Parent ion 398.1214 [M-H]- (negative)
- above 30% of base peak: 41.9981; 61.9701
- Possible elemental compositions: C17H25N3O4S2 (+0.1 ppm), C15H19F2N7O2S (-0.6 ppm), C19H20F3NO5 (-1.7 ppm), C14H26FN3O5S2 (-2.8 ppm); 73 CHNOPSFCl formulas within 5 ppm
- What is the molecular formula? C17H25N3O4S2
- Label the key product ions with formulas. 61.9701 NOS-, 41.9981 CNO-
- Which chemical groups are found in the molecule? secondary amine; sulfonamide; benzene ring; pyrrolidine
- Structure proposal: CCNS(=O)(=O)c1ccc(C(=O)N=S2(=O)CCCC3(CCCN3)C2)cc1
- MS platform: Orbitrap ID-X
- Energy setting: NCE 60
